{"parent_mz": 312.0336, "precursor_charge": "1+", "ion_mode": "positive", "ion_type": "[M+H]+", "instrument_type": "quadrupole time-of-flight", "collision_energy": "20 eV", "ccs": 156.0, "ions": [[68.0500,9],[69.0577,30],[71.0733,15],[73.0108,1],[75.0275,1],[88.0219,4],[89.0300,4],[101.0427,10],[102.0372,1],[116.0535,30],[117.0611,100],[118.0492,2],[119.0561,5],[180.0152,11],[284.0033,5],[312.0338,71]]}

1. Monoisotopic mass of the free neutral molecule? 311.0262
2. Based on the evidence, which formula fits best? C11H12F3NO2S2
3. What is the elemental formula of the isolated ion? C11H13F3NO2S2+
4. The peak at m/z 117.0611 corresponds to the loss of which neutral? C6H2F3O2S
5. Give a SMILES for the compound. O=S(=O)(c1cc(F)c(F)cc1F)N1CCCSCC1
6. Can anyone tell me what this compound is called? 4-(2,4,5-trifluorobenzenesulfonyl)-1,4-thiazepane
